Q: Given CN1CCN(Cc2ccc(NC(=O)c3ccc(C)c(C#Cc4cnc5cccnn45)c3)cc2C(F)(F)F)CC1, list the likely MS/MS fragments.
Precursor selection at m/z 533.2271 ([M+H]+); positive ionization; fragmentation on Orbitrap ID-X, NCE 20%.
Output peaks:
Peak: 99.0913, Intensity: 5.2 <C5H11N2+>
Peak: 101.1070, Intensity: 100.0 <C5H13N2+>
Peak: 260.0822, Intensity: 53.3 <C16H10N3O+>
Peak: 433.1282, Intensity: 7.7 <C24H16F3N4O+>
Peak: 533.2280, Intensity: 10.4 <C29H28F3N6O+>
